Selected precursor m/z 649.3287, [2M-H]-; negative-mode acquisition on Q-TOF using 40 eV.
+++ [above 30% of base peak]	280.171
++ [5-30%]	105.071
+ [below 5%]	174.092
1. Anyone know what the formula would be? C20H23NO3
2. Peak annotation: 280.171 C19H22NO-; 174.092 C11H12NO-; 105.071 C8H9-
3. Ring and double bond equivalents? 10
4. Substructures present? carboxylic acid, amide, benzene ring
5. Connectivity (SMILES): Cc1ccccc1CC(C)(C)NC(=O)c1cccc(CC(=O)O)c1
